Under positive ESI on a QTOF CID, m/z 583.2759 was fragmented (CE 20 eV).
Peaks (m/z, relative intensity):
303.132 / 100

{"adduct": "[2M+Na]+", "formula": "C14H20N2O4"}
